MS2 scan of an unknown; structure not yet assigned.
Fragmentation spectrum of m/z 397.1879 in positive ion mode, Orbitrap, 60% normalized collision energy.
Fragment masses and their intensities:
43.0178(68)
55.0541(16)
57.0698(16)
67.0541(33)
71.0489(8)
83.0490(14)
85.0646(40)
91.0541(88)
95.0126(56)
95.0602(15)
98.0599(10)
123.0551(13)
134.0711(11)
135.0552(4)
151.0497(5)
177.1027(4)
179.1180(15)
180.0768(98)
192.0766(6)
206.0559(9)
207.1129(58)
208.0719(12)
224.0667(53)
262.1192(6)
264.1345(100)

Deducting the [M+H]+ adduct from the precursor gives 397.1879 - 1.0073 = 396.1806 Da.
Against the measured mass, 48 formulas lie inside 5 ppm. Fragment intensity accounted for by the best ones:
C16H27F3N4O2S -0.1 ppm, 99%
C14H24N10O2S +0.5 ppm, 100%
C18H25FN4O5 -0.7 ppm, 100%
C21H24N4O4 +2.2 ppm, 100%
Tied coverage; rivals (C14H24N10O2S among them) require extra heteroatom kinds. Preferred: C21H24N4O4, +2.2 ppm, RDBE 12.
MS2 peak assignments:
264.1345 C13H18N3O3+, loss of C8H7NO
180.0768 C8H10N3O2+, loss of C13H15NO2
91.0541 C7H7+, loss of C14H18N4O4; benzyl/tropylium
85.0646 C5H9O+, loss of C16H16N4O3
83.0490 C5H7O+, loss of C16H18N4O3
67.0541 C5H7+, loss of C16H18N4O4
57.0698 C4H9+, loss of C17H16N4O4; butyl cation
55.0541 C4H7+, loss of C17H18N4O4
43.0178 C2H3O+, loss of C19H22N4O3
Proposed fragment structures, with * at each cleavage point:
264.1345 *c1cc2c(=O)n(C)c(=O)n(C)c2n1CC1CCCO1
180.0768 *c1cc2c(=O)n(C)c(=O)n(C)c2n1*
91.0541 *Cc1ccccc1
85.0646 *CC1CCCO1
Everything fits Cn1c(=O)c2cc(C(=O)NCc3ccccc3)n(CC3CCCO3)c2n(C)c1=O, a C21H24N4O4 molecule.
